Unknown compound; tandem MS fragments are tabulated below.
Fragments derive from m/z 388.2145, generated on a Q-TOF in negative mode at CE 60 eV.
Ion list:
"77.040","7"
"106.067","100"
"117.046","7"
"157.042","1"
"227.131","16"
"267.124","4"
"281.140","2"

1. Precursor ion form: [M-H]-
2. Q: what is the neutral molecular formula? C23H27N5O
3. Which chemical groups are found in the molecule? amide, aniline nitrogen, benzene ring
4. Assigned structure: CN(CCC(=O)Nc1cccc(-c2nnc3n2CCCCC3)c1)c1ccccc1
5. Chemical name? 3-[methyl(phenyl)amino]-N-(3-{5H,6H,7H,8H,9H-[1,2,4]triazolo[4,3-a]azepin-3-yl}phenyl)propanamide
